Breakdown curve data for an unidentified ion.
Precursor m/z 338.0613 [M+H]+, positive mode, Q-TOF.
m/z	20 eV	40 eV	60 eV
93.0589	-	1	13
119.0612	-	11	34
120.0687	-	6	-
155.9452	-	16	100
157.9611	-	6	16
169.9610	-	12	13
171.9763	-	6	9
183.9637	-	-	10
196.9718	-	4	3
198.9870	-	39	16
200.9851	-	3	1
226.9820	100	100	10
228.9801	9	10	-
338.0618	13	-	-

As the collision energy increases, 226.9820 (C8H8BrN2O+) gives way to 155.9452 (C5H3BrN+) as the dominant ion.
{"fragments": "226.9820 C8H8BrN2O+, 198.9870 C7H8BrN2+, 183.9637 C6H5BrN2+, 169.9610 C6H5BrN+, 157.9611 C5H5BrN+, 155.9452 C5H3BrN+, 119.0612 C7H7N2+", "formula": "C13H16BrN5O", "smiles": "CCn1cc(NC(=O)c2cc(Br)cnc2N(C)C)cn1"}
